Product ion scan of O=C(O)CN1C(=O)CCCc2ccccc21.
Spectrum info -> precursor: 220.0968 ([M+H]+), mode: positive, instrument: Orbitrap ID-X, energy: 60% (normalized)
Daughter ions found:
79.0540 6
91.0540 15
95.0490 3
103.0540 4
105.0697 9
106.0649 9
117.0572 37
118.0650 87
128.0619 5
129.0698 10
130.0650 49
131.0729 100
132.0807 4
144.0808 11
145.0887 2
146.0964 92
159.0679 9
